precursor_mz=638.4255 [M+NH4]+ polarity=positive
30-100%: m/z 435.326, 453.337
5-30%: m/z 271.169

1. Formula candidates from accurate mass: C28H57Cl2F3N6O (-1.0 ppm), C35H56O9 (-1.2 ppm), C26H56ClF3N8OS (-3.5 ppm), C35H58FN2O2PS (-3.9 ppm), C42H50F2N2 (-4.1 ppm); 136 CHNOPSFCl formulas within 5 ppm
2. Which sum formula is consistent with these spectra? C35H56O9
3. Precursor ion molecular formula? C35H60NO9+
4. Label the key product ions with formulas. 453.337 C30H45O3+, 435.326 C30H43O2+, 271.169 C18H23O2+
5. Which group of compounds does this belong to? Steroidal glycosides
6. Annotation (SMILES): CC(=CCCC(C)C1CC(O)C2(C)C3CCC4C(C)(C)C(OC5OCC(O)C(O)C5O)CCC45CC35CC(O)C12C)C(=O)O
7. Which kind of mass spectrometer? Orbitrap ID-X
8. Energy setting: NCE 20
